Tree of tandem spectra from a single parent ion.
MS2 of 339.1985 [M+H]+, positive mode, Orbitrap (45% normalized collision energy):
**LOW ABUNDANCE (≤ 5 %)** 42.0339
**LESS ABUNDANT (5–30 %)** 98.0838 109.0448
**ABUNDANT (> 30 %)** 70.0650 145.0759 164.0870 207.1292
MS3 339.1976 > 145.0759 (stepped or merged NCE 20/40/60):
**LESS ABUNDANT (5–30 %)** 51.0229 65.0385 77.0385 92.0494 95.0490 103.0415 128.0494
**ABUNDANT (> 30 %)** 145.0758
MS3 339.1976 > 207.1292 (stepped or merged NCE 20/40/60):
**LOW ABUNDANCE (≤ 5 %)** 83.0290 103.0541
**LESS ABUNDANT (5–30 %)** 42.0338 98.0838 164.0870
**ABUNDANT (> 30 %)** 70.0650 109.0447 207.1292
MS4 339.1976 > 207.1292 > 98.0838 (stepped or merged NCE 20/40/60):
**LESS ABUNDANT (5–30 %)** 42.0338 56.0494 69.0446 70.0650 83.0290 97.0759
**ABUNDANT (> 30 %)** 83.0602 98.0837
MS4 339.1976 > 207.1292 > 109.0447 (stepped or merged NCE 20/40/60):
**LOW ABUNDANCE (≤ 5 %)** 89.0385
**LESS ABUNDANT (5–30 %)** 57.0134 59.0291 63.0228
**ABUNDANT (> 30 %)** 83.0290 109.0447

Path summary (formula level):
C20H24FN4+ -(C11H15FN2)-> C9H9N2+
C20H24FN4+ -(C8H8N2)-> C12H16FN2+ -(C7H6F)-> C5H10N2+
C20H24FN4+ -(C8H8N2)-> C12H16FN2+ -(C5H10N2)-> C7H6F+
Molecular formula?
C20H23FN4
Q: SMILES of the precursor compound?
Cn1c(CN2CCN(Cc3cccc(F)c3)CC2)nc2ccccc21
